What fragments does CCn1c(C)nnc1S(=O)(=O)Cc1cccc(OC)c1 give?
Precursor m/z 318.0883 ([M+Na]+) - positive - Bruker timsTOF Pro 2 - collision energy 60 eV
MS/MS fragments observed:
{65.0360, 3.9%} {65.0384, 5.0%} {77.0391, 38.1%} {78.0460, 48.3%} {83.0731, 8.3%}
{91.0542, 100.0%} {96.0655, 8.6%} {106.0408, 16.2%} {109.0274, 27.2%} {109.0304, 5.0%}
{121.0628, 4.7%} {121.0660, 37.0%} {123.0803, 2.5%} {139.0537, 4.2%} {143.0916, 2.1%}
{175.0327, 4.1%} {209.0953, 4.0%}
Collision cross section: 167.6
